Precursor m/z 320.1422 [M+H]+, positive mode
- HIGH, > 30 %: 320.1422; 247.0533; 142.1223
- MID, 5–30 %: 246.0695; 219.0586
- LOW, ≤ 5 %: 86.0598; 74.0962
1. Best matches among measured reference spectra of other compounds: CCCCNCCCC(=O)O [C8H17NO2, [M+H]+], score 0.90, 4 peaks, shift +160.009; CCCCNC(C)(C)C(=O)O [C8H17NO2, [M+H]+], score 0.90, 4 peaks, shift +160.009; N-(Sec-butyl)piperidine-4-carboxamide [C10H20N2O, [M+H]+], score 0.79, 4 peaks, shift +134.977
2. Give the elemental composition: C16H21N3O2S
3. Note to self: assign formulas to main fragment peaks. 247.0533 C12H11N2O2S+, 246.0695 C12H12N3OS+, 142.1223 C8H16NO+
4. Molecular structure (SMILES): CCC(C)NC(=O)CCCn1nc(-c2cccs2)ccc1=O
5. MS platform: Orbitrap ID-X
6. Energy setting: 20% (normalized)
